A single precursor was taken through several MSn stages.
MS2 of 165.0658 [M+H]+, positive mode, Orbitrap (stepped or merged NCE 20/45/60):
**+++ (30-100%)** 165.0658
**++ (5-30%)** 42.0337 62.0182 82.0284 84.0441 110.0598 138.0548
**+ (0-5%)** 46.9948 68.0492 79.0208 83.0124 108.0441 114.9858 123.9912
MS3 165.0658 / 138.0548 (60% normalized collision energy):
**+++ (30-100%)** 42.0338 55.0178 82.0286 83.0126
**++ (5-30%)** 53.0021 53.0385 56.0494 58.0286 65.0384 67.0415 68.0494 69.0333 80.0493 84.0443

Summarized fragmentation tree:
C8H9N2O2+, minus CHN gives C7H8NO2+
Neutral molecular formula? C8H8N2O2. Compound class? Organoheterocyclic compounds / Pyridines and derivatives. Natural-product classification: Alkaloids; Nicotinic acid alkaloids; Pyridine alkaloids. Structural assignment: O=c1c(C#N)c(OC)ccn1C. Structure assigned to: Ricinine. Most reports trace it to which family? Euphorbiaceae.
